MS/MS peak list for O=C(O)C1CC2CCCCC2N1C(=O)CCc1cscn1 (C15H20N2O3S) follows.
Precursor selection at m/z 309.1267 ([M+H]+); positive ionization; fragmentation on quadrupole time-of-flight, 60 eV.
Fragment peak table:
+++ (> 30 %)	85.0108	112.0222
++ (5–30 %)	98.0065	114.0181	140.0172
+ (≤ 5 %)	70.9952
